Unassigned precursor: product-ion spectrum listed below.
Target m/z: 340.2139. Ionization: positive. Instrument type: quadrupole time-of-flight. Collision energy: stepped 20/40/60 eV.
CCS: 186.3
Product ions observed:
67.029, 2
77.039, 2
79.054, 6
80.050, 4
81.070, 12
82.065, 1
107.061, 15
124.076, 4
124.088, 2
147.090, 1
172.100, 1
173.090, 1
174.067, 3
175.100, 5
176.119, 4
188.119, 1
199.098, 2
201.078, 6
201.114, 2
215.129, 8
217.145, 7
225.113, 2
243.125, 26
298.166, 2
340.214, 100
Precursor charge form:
[M+H]+
Top-ranked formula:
C19H25N5O
Structure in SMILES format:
Cc1cc(C)nc(-n2cc(C(=O)N3CC4CCC3C4)c(C(C)C)n2)n1
